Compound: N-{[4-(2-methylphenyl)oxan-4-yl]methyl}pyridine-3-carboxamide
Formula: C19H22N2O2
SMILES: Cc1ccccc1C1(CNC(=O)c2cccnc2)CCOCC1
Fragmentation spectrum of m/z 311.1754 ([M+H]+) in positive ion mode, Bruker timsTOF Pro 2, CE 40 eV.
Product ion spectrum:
{106.0295, 100} {123.0561, 83} {105.0708, 80} {79.0419, 80} {78.0341, 35} {108.0451, 24} {143.0864, 22} {80.0494, 20}
CCS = 180.6
